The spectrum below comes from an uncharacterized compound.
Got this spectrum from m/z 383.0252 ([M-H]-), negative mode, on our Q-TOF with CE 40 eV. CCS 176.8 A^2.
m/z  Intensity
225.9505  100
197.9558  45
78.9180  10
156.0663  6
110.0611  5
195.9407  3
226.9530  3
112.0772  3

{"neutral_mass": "384.0321", "precursor_ion": "C15H16BrN2O5-", "formula": "C15H17BrN2O5", "smiles": "CC(C(=O)O)N(C)C(=O)CCN1C(=O)COc2cc(Br)ccc21"}
